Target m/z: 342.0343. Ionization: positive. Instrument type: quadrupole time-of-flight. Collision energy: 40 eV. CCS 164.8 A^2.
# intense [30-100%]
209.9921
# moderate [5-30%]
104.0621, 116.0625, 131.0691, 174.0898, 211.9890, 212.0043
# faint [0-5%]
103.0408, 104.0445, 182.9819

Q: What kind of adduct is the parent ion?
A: [M+H]+
Q: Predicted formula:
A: C14H16BrNO4
Q: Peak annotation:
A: 209.9921 C9H9BrN+; 182.9819 C8H8Br+; 116.0625 C9H8+; 104.0621 C8H8+
Q: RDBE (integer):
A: 7
Q: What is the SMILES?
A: COC(C)(C(=O)O)C(=O)N1CCc2c(Br)cccc2C1
